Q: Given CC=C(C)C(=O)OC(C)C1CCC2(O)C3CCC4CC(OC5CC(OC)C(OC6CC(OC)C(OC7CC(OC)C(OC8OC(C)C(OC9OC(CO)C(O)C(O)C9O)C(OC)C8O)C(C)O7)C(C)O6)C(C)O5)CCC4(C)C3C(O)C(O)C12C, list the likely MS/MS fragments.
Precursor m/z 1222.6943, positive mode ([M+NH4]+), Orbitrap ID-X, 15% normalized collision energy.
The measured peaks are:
95.0489;16
97.0646;100
113.0597;9
145.0858;34
273.1340;34
333.2432;16
433.2958;36
